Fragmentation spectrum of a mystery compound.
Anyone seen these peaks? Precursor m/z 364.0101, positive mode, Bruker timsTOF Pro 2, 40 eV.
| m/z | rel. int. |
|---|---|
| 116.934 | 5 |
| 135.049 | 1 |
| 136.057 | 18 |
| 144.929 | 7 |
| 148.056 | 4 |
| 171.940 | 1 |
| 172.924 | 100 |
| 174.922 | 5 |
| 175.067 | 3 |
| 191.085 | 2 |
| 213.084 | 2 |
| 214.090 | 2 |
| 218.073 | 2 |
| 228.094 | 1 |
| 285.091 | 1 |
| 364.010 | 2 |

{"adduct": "[M+H]+", "neutral_mass": "363.0019", "precursor_ion": "C15H12BrFN3O2+", "formula": "C15H11BrFN3O2", "smiles": "Cc1c(NC(=O)c2coc(Br)c2)cnn1-c1ccccc1F"}
